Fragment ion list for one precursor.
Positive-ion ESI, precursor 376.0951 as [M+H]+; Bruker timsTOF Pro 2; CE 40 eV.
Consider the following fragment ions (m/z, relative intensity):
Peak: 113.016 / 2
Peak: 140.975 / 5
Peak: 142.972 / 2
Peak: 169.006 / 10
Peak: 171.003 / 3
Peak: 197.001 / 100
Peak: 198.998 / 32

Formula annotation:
C19H18ClNO5
Best-matching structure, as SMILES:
COC(=O)C(Cc1ccccc1)NC(=O)c1cc(Cl)c2c(c1)OCCO2
